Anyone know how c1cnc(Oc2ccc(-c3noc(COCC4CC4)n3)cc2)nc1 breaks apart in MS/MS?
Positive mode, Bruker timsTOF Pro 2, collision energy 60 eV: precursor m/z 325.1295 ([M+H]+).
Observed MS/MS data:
Major [above 30% of base peak]: m/z 155.061 [C10H7N2+]
Moderate [5-30%]: m/z 102.035 / 128.051 / 143.061 [C9H7N2+] / 170.072 / 171.056 [C10H7N2O+] / 198.067
Collision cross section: 193.1
